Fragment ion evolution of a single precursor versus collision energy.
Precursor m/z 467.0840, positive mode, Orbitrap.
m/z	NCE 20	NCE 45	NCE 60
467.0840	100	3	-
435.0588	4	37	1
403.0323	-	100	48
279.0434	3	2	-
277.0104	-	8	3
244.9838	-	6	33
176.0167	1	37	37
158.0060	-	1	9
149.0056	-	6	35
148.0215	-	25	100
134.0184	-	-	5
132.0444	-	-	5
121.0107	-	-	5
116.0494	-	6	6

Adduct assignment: [M+H]+. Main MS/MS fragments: 435.0588 C21H15N4O3S2+, 403.0323 C20H11N4O2S2+. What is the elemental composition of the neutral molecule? C22H18N4O4S2. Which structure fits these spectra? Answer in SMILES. COC(=O)Nc1sc(-c2nc(-c3ccccc3)c(NC(=O)OC)s2)nc1-c1ccccc1.
